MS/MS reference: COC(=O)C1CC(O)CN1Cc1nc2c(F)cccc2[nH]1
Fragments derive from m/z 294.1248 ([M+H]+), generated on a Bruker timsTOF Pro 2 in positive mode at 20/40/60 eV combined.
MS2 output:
68.050 34 C4H6N+
82.065 68 C5H8N+
86.060 74 C4H8NO+
100.076 179 C5H10NO+
102.034 27 C7H4N+
122.040 26
129.045 25 C8H5N2+
130.087 661 C6H12NO2+
137.052 23 C7H6FN2+
146.082 235 C6H12NO3+
149.051 269 C8H6FN2+
158.082 999 C7H12NO3+
216.093 91 C12H11FN3+
234.105 161 C12H13FN3O+
294.126 574 C14H17FN3O3+
